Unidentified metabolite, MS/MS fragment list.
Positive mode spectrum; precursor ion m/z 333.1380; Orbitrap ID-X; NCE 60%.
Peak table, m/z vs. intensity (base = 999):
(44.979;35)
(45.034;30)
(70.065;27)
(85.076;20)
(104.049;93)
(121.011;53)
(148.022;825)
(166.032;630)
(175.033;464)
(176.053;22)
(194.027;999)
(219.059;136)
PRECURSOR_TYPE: [M+H]+
Best-fit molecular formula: C16H20N4O2S
Present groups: amide; urea; benzene ring; piperazine
Annotation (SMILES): C(C)NC(=O)N1CCN(C(=O)c2nsc3ccc(C)cc23)CC1
